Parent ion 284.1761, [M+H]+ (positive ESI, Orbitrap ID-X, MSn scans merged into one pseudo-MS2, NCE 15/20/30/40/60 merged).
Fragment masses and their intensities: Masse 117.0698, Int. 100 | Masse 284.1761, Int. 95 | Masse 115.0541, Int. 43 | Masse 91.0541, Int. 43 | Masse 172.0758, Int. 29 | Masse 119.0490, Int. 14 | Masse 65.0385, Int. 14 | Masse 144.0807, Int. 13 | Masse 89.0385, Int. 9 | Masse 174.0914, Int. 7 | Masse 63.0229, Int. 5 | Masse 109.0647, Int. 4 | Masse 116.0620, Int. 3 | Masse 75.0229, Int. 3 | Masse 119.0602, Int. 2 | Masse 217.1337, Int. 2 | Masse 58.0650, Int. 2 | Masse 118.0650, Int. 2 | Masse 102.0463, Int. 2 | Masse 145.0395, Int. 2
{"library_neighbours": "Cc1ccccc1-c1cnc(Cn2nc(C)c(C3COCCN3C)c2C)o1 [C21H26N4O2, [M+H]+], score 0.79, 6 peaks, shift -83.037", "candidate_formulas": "C9H23ClFN7 (+0.3 ppm), C17H21N3O (+1.3 ppm), C7H19F2N9O (+2.7 ppm), C15H26NO2P (-4.6 ppm); 6 CHNOPSFCl formulas within 5 ppm", "formula": "C17H21N3O", "fragments": "174.0914 C11H12NO+; 172.0758 C11H10NO+; 144.0807 C10H10N+; 91.0541 C7H7+; 89.0385 C7H5+; 65.0385 C5H5+; 63.0229 C5H3+", "smiles": "Cc1ccc(-c2nc(CN3CC4CNCC4C3)co2)cc1"}
